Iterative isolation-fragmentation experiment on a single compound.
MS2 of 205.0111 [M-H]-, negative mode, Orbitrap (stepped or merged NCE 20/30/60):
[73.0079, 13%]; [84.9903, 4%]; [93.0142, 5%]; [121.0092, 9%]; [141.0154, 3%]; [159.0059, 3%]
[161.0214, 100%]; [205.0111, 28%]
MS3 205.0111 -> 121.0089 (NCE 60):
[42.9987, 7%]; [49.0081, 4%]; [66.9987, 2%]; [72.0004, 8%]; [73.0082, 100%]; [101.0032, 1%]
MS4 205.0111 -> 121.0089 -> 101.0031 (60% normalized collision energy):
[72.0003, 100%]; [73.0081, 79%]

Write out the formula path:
C8H4F3O3- -(CH2F2O2)-> C7H2FO- -(FH)-> C7HO-
FORMULA: C8H5F3O3
SMILES: FC(F)(F)c1cc(O)cc(C(=O)O)c1
NAME: 3-hydroxy-5-(trifluoromethyl)benzoic Acid
